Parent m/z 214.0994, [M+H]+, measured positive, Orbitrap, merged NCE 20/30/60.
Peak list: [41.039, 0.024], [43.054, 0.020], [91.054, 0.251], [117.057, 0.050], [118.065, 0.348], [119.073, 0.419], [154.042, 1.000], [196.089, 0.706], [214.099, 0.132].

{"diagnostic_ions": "91.054 = benzyl/tropylium", "formula": "C11H16ClNO", "rdbe": "4", "class": "Halobenzenes", "groups": "alcohol; secondary amine; benzene ring; aryl chloride", "smiles": "CC(C)NCC(O)c1ccccc1Cl", "name": "Clorprenaline"}
